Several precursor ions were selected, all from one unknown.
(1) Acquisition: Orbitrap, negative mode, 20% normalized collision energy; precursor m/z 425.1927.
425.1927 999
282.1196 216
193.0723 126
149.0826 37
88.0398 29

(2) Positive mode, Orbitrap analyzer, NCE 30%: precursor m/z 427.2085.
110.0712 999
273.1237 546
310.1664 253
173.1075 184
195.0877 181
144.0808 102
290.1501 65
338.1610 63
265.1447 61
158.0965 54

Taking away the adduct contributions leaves 426.2000 from 425.1927 as [M-H]-, 426.2012 from 427.2085 as [M+H]+.
FORMULA	C21H26N6O4
FRAGMENTS	from the [M-H]- precursor, 282.1196 C11H16N5O4-, 193.0723 C8H9N4O2-
SMILES	Cc1[nH]c2ccccc2c1CC(NC(=O)C(N)Cc1cnc[nH]1)C(=O)NC(C)C(=O)O
NAME	His-[D-2-ME-Trp]-Ala
